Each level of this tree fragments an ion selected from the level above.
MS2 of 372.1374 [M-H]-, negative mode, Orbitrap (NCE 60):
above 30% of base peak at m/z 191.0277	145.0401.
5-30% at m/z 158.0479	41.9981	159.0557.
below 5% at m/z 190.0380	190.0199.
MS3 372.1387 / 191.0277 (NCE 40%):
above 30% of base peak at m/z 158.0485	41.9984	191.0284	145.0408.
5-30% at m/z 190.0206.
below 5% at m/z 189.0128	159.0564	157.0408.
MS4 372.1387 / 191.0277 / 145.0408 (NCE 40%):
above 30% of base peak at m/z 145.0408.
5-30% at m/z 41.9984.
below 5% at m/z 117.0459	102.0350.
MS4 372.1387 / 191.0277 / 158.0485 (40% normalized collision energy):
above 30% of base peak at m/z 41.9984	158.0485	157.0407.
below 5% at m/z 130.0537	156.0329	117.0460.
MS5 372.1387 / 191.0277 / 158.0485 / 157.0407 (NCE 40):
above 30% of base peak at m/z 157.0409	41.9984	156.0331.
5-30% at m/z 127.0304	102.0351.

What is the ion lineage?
C19H22N3O3S-, minus C10H15NO2 gives C9H7N2OS-, minus CH2S gives C8H5N2O-
C19H22N3O3S-, minus C10H15NO2 gives C9H7N2OS-, minus HS gives C9H6N2O-, minus H gives C9H5N2O-
Neutral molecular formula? C19H23N3O3S
Structure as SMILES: O=C(CCSCc1nc(=O)c2ccccc2[nH]1)N1C2CCC1CC(O)C2
Structure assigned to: 2-{[(3-{3-hydroxy-8-azabicyclo[3.2.1]octan-8-yl}-3-oxopropyl)sulfanyl]methyl}-3,4-dihydroquinazolin-4-one
